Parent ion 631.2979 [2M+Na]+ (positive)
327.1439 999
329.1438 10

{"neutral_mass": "304.1535", "formula": "C15H20N4O3", "instrument": "Bruker timsTOF Pro 2", "collision_energy": "20 eV", "ccs": "242.7"}
